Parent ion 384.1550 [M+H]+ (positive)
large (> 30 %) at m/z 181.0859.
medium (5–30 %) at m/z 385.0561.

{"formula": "C20H21N3O5", "precursor_ion": "C20H22N3O5+", "smiles": "COc1cc(CNC(=O)c2nn(C)c(=O)c3ccccc23)cc(OC)c1OC", "name": "3-methyl-4-oxo-N-(3,4,5-trimethoxybenzyl)-3,4-dihydro-1-phthalazinecarboxamide", "instrument": "Orbitrap ID-X", "collision_energy": "NCE 20%"}
